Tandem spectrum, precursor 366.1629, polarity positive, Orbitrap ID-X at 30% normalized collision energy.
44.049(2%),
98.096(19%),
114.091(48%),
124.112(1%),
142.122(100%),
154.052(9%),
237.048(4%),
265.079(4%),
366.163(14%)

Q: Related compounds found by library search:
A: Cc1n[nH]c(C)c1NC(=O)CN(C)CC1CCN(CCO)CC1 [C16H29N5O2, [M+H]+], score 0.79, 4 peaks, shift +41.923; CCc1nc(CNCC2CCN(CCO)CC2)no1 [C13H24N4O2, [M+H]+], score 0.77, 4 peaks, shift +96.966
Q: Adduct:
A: [M+H]+
Q: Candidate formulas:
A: C21H23N3OS (-1.5 ppm), C16H23F4N3S (+2.0 ppm), C13H25ClFN7S (-2.3 ppm), C16H26F2NO4P (-3.1 ppm), C15H25ClF5NO (+3.1 ppm); 35 CHNOPSFCl formulas within 5 ppm
Q: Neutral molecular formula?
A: C21H23N3OS
Q: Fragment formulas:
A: 237.048 C14H9N2S+, 154.052 C10H6N2+, 142.122 C8H16NO+, 114.091 C6H12NO+, 98.096 C6H12N+
Q: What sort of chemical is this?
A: Benzothiazines / Phenothiazines
Q: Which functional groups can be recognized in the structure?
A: alcohol, tertiary amine, aniline nitrogen, nitrile, benzene ring, piperidine
Q: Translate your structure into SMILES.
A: N#Cc1ccc2c(c1)N(CCCN1CCC(O)CC1)c1ccccc1S2
Q: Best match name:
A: periciazine
